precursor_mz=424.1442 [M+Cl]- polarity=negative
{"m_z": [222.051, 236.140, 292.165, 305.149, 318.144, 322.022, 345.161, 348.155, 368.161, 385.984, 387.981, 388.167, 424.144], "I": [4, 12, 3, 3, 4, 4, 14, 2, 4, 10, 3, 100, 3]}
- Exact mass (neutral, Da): 389.1762
- Which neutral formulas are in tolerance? C16H23N9OS (+0.4 ppm), C13H30ClFN5O3P (-2.8 ppm), C17H25F2N3O5 (-3.7 ppm), C13H21F6N7 (-3.8 ppm), C16H31F3NO2PS (-4.4 ppm); 50 CHNOPSFCl formulas within 5 ppm
- Composition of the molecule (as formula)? C17H25F2N3O5
- Precursor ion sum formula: C17H25ClF2N3O5-
- Which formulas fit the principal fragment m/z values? 388.167 C17H24F2N3O5-; 368.161 C17H23FN3O5-; 345.161 C16H23F2N2O4-; 236.140 C12H18N3O2-; 222.051 C9H8N3O4-
- Detected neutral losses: ClH (hydrogen chloride) to 388.167
- SMILES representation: CCCC(CCC)C(=O)Nc1ccn(C2OC(CO)C(O)C2(F)F)c(=O)n1
- Which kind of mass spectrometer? Orbitrap ID-X
- CE: NCE 20
